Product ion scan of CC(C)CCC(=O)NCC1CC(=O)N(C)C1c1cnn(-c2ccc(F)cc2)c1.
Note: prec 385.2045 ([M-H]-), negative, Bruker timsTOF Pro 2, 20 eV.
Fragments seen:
>30%: [258.106 [C14H13FN3O-],385.203 [C21H26FN4O2-]]
5-30%: [270.099,270.106 [C15H13FN3O-],271.124]
